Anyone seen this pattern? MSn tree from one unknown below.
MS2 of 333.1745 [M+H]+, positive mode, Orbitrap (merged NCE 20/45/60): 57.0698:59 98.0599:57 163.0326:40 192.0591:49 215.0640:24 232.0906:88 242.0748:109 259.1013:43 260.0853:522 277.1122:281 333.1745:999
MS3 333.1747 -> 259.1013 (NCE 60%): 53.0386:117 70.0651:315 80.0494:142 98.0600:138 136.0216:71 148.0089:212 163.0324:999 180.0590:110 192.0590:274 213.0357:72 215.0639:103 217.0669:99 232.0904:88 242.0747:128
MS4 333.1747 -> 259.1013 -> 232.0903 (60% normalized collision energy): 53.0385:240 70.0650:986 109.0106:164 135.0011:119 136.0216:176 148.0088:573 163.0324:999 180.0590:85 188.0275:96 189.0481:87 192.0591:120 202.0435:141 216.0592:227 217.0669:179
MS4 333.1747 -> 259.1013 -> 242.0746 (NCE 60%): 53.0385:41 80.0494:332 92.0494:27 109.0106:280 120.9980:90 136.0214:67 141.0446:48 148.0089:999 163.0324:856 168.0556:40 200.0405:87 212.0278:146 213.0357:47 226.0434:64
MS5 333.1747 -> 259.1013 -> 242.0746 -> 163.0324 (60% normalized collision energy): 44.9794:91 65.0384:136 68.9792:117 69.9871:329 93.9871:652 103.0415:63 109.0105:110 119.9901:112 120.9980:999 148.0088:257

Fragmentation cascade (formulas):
C17H25N4OS+ -(C4H10O)-> C13H15N4S+ -(CHN)-> C12H14N3S+
C17H25N4OS+ -(C4H10O)-> C13H15N4S+ -(H3N)-> C13H12N3S+ -(C5H5N)-> C8H7N2S+
Question: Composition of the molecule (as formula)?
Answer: C17H24N4OS
Question: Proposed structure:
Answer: CCc1cc2c(N3CCC(C(=O)NC(C)(C)C)C3)ncnc2s1
